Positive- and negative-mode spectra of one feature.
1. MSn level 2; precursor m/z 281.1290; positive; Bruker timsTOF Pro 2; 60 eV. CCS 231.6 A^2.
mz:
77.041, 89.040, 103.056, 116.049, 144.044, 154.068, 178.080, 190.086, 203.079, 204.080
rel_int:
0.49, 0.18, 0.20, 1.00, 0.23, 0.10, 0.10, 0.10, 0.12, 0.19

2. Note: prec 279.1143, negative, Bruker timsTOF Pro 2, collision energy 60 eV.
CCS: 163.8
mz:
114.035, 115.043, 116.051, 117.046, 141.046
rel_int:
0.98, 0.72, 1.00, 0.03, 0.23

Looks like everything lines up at 280.1217 from 281.1290 as [M+H]+, 280.1216 from 279.1143 as [M-H]- neutral.
Assigned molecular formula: C17H16N2O2. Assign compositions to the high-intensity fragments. from the [M-H]- precursor, 141.046 C9H5N2-, 116.051 C8H6N-, 115.043 C8H5N-, 114.035 C8H4N-. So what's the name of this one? N-{[3-(hydroxymethyl)phenyl]methyl}-1H-indole-6-carboxamide. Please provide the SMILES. O=C(NCc1cccc(CO)c1)c1ccc2cc[nH]c2c1.
